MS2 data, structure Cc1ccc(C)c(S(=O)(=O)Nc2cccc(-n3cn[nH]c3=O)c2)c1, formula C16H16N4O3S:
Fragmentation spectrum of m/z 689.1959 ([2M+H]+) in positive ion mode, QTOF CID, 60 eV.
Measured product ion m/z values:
s (> 30 %):
165.037
m (5–30 %):
105.070 / 105.075
Ion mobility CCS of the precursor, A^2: 249.0
